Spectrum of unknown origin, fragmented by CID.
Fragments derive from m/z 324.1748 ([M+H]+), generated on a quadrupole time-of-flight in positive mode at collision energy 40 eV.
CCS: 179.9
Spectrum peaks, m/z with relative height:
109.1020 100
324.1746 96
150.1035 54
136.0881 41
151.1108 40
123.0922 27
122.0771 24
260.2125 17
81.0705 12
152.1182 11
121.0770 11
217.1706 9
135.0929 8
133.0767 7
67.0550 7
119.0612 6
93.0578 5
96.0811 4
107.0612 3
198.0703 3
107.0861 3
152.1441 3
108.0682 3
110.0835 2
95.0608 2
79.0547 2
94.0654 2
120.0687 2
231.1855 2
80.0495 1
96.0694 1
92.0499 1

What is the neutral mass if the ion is [M+H]+? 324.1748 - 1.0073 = 323.1675 Da.
Within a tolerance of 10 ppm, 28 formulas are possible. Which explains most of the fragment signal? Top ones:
C13H26FN3O3S -1.1 ppm, 97%
C14H19F2N7 +1.6 ppm, 95%
C16H25N3O2S +2.4 ppm, 100%
C14H30NO3PS -2.7 ppm, 98%
Result: C16H25N3O2S (+2.4 ppm, RDBE 6). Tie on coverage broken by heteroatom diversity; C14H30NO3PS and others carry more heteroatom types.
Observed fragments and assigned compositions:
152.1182 C8H14N3+, loss of C8H12O2S
150.1035 C8H12N3+, loss of C8H14O2S
136.0881 C7H10N3+, loss of C9H16O2S
135.0929 C8H11N2+, loss of C8H15NO2S
133.0767 C8H9N2+, loss of C8H17NO2S
123.0922 C7H11N2+, loss of C9H15NO2S
121.0770 C7H9N2+, loss of C9H17NO2S
109.1020 C8H13+, loss of C8H13N3O2S
81.0705 C6H9+, loss of C10H17N3O2S
Fragment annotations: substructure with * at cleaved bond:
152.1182 *N1CCCc2c(cnn2C)C1
150.1035 *N1CCCc2c(cnn2C)C1
136.0881 *N1CCCc2c(cnn2*)C1
135.0929 *CCCc1c(C*)cnn1C
Everything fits 5-({bicyclo[2.2.1]heptan-1-yl}methanesulfonyl)-1-methyl-1H,4H,5H,6H,7H,8H-pyrazolo[4,3-c]azepine, C16H25N3O2S, SMILES Cn1ncc2c1CCCN(S(=O)(=O)CC13CCC(CC1)C3)C2.
